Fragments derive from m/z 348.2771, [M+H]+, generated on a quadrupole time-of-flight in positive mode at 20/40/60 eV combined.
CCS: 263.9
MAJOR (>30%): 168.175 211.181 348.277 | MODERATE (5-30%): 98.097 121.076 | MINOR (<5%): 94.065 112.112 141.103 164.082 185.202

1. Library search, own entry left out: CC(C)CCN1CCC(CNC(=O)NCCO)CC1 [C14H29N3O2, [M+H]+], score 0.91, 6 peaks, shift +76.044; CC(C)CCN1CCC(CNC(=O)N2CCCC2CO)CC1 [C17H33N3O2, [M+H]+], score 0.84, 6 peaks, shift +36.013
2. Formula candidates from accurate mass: C16H34FN5O2 (+0.5 ppm), C17H38N3O2P (-1.0 ppm), C18H38ClN3O (-1.5 ppm), C19H33N5O (+3.8 ppm), C18H37NO5 (+7.6 ppm); 7 CHNOPSFCl formulas within 10 ppm
3. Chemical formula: C19H33N5O
4. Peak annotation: 211.181 C12H23N2O+; 168.175 C11H22N+; 141.103 C7H13N2O+; 121.076 C7H9N2+; 98.097 C6H12N+
5. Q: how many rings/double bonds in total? 6
6. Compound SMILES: CC(C)CCN1CCC(CNC(=O)NC2CCc3cn[nH]c3C2)CC1
